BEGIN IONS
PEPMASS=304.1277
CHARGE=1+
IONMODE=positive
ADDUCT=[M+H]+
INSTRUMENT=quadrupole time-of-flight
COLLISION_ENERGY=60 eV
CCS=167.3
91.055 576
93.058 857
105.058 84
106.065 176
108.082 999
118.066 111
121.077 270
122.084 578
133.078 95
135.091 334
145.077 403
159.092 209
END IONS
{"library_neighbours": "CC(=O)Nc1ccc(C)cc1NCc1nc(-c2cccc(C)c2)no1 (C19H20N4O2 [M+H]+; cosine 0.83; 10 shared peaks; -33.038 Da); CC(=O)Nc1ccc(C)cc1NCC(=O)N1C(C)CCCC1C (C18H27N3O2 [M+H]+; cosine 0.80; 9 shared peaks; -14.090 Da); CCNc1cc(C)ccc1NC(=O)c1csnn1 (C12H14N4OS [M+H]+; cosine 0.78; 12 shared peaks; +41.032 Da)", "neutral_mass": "303.1195", "candidate_formulas": "C11H21F3NO3P (-2.3 ppm), C13H16F3N3O2 (+3.2 ppm), C13H19F2N3OS (-4.2 ppm); 32 CHNOPSFCl formulas within 10 ppm", "formula": "C13H16F3N3O2", "precursor_ion": "C13H17F3N3O2+", "groups": "amide; aniline nitrogen; benzene ring; trifluoromethyl", "smiles": "CC(=O)Nc1ccc(C)cc1NCC(=O)NCC(F)(F)F"}
